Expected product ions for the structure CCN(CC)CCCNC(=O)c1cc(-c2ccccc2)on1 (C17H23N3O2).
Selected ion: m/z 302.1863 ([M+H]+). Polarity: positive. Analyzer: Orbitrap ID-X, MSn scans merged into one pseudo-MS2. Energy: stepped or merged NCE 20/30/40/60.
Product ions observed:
51.0229 788
77.0385 725
89.0385 248
95.0491 360
103.0541 289
105.0334 627
116.0494 234
130.0650 680
229.0973 999
302.1865 616
